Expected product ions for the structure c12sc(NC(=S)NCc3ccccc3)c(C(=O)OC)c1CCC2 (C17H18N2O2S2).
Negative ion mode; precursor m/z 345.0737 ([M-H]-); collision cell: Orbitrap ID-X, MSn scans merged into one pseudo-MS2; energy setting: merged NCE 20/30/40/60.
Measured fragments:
50.003,17.7
56.980,6.0 (C2HS-)
58.996,3.7 (C2H3S-)
90.035,2.8
107.991,13.2 (C5H2NS-)
136.022,26.4 (C7H6NS-)
164.017,100.0 (C8H6NOS-)
196.043,12.9 (C9H10NO2S-)
